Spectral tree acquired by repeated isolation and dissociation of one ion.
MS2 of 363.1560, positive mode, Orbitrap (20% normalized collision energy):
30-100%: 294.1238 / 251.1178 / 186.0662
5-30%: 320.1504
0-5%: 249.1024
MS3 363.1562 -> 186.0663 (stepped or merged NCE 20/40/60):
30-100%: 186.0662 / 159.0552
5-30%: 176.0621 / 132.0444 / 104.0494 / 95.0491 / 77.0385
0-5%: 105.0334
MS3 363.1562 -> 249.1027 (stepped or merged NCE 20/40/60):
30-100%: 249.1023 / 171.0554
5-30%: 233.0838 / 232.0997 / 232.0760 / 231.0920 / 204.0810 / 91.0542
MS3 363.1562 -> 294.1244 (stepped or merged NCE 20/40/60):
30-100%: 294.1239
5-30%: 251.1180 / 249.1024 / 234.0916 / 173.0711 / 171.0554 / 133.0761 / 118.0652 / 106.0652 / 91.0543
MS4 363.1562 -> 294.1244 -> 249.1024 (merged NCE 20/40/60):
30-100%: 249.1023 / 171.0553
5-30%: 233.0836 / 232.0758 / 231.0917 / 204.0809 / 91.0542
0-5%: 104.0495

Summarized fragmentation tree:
C19H19N6O2+ -(C9H11N3O)-> C10H8N3O+
C19H19N6O2+ -(C3H6N4O)-> C16H13N2O+
C19H19N6O2+ -(C2H3N3)-> C17H16N3O2+ -(CH3NO)-> C16H13N2O+
adduct	[M+H]+
formula	C19H18N6O2
smiles	NC(=O)N1CCc2cc(NC(=O)c3ccccc3Cn3cncn3)ccc21
